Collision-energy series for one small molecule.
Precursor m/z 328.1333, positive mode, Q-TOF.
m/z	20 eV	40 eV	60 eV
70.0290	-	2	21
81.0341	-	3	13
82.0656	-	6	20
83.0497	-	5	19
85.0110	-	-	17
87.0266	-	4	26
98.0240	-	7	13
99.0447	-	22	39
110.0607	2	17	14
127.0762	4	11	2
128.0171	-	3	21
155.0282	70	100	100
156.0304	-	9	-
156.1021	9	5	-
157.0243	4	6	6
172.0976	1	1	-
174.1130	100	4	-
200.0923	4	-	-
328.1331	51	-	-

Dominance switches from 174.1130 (C8H16NO3+) to 155.0282 (C6H7N2OS+) across the collision energy range.
1. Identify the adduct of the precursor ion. [M+H]+
2. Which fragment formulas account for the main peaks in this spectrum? 174.1130 C8H16NO3+, 155.0282 C6H7N2OS+, 127.0762 C7H11O2+, 110.0607 C6H8NO+, 99.0447 C5H7O2+, 83.0497 C5H7O+, 82.0656 C5H8N+, 81.0341 C5H5O+
3. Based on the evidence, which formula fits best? C14H21N3O4S
4. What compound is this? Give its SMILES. CCOC(=O)C1(O)CCN(C(=O)Nc2nc(C)c(C)s2)CC1
